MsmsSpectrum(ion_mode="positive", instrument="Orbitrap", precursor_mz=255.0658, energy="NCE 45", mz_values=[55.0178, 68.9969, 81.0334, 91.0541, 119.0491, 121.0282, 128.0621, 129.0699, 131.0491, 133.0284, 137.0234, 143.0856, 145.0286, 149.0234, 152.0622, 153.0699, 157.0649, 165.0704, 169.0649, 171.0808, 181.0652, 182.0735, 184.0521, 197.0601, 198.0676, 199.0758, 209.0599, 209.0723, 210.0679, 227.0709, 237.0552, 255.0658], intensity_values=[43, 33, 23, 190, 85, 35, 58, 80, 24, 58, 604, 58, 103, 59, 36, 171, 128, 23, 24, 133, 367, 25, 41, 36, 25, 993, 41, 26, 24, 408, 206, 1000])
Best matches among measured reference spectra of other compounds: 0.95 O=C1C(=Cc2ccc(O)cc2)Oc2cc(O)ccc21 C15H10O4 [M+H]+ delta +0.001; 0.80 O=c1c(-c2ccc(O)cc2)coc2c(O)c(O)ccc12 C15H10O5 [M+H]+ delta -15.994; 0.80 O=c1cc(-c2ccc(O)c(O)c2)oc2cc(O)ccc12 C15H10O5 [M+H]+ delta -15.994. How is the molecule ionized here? [M+H]+. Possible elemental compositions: C6H12FN4O4P (+2.0 ppm), C12H11FO5 (-2.1 ppm), C15H10O4 (+2.4 ppm), C13H12F2OS (+3.3 ppm); 13 CHNOPSFCl formulas within 5 ppm. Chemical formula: C15H10O4. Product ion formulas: 237.0552 C15H9O3+, 227.0709 C14H11O3+, 145.0286 C9H5O2+, 133.0284 C8H5O2+, 119.0491 C8H7O+. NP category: Shikimates and Phenylpropanoids; Isoflavonoids. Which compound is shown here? daidzein. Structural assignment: O=c1c(-c2ccc(O)cc2)coc2cc(O)ccc12.
